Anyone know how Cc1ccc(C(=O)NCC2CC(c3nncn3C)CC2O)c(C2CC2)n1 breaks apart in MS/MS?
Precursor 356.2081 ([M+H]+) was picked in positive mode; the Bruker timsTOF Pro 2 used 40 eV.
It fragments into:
# BIG PEAKS
132.082 [C9H10N+], 160.076 [C10H10NO+]
# MID-SIZE PEAKS
117.058 [C8H7N+], 162.104 [C9H12N3+]
# SMALL PEAKS
84.056 [C3H6N3+], 131.074 [C9H9N+], 147.080, 180.115 [C9H14N3O+], 189.103 [C11H13N2O+]
CCS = 187.6
